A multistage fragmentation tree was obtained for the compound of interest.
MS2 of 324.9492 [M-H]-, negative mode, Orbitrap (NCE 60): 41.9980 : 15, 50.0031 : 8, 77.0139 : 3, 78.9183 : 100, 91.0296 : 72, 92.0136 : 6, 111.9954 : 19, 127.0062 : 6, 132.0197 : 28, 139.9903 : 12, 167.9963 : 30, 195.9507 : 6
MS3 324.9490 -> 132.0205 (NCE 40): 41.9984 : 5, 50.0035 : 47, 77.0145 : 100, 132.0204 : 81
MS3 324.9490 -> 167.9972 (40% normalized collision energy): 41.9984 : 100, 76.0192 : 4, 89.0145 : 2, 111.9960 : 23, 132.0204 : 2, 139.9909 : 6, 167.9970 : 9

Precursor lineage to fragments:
C11H7BrClN4O- -(C5H5BrClN)-> C6H2N3O-
C11H7BrClN4O- -(C5H4BrN)-> C6H3ClN3O-
{"formula": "C11H8BrClN4O", "smiles": "O=C(NNc1cccc(Cl)n1)c1cncc(Br)c1"}
